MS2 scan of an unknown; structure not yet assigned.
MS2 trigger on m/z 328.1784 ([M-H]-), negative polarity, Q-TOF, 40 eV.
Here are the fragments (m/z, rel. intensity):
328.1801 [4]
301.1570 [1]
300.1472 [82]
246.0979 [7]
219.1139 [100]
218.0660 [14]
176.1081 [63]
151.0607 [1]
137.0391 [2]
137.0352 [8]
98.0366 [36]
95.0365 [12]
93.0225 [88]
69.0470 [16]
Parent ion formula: C17H22N5O2-
What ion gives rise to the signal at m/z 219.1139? C12H15N2O2-
List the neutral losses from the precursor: C2H4 (ethylene) to 300.1472
So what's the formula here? C17H23N5O2
Best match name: 2-(cyclohexyloxy)-N-[(4-ethyl-4H-1,2,4-triazol-3-yl)methyl]pyridine-4-carboxamide
2D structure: CCn1cnnc1CNC(=O)c1ccnc(OC2CCCCC2)c1
